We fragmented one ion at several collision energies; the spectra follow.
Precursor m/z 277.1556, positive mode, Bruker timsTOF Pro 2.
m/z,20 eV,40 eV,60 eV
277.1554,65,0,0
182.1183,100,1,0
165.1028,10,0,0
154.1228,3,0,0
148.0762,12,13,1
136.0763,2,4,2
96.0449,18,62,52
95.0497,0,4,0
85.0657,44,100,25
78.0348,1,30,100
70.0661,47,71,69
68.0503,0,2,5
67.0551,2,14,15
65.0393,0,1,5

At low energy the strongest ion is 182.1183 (C10H16NO2+), but at high energy 78.0348 (C5H4N+) outgrows it.
Q: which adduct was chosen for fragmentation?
[M+H]+
Best-fit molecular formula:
C15H20N2O3
Canonical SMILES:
CC1CCC(C(=O)N2CCC(Oc3ccccn3)C2)O1
Annotated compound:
2-{[1-(5-methyloxolane-2-carbonyl)pyrrolidin-3-yl]oxy}pyridine
